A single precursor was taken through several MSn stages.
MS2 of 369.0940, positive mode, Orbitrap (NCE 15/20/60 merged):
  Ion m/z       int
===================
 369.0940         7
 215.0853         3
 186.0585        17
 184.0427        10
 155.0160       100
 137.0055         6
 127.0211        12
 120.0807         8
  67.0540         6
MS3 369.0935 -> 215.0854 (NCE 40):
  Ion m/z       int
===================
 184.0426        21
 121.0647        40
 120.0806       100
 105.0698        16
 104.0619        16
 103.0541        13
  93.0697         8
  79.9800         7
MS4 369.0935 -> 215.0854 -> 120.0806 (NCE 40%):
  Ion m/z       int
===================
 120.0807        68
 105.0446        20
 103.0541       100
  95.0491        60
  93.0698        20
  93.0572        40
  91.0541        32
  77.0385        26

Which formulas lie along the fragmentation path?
C16H21N2O4S2+ -(C7H6O2S)-> C9H15N2O2S+
- In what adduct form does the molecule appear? [M+H]+
- Formula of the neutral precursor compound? C16H20N2O4S2
- Top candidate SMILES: Cc1sc(C(=O)O)cc1CN(C)C(C)c1ccc(S(N)(=O)=O)cc1
